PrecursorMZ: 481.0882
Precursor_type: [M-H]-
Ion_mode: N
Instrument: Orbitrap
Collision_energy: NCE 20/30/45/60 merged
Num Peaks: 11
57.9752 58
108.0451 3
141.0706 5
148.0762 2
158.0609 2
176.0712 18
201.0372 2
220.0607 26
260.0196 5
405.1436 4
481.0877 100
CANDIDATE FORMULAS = C24H17ClF2N4O3 (-0.5 ppm), C17H19N6O9P (+0.8 ppm), C24H22N2O5S2 (-3.2 ppm), C14H21Cl2FN10O2S (+5.0 ppm); 241 CHNOPSFCl formulas within 5 ppm
FORMULA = C24H22N2O5S2
FRAGMENTS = 405.1436 C23H21N2O5-, 260.0196 C13H10NOS2-, 220.0607 C11H10NO4-, 176.0712 C10H10NO2-, 57.9752 CNS-
GROUPS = carboxylic acid, amide, lactam, phenol, thioether, benzene ring
SMILES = CC(=Cc1ccccc1)C=C1SC(=S)N(CCCC(=O)Nc2ccc(C(=O)O)c(O)c2)C1=O
